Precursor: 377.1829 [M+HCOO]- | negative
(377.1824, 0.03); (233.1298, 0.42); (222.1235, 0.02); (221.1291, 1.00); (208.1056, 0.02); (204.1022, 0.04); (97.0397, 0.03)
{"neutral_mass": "332.1848", "formula": "C17H24N4O3", "fragments": "233.1298 C13H17N2O2-; 221.1291 C12H17N2O2-; 204.1022 C12H14NO2-", "smiles": "Cc1noc(CCNC(=O)NC(C)c2cccc(OC(C)C)c2)n1", "instrument": "Bruker timsTOF Pro 2", "collision_energy": "20 eV", "ccs": "197.6"}
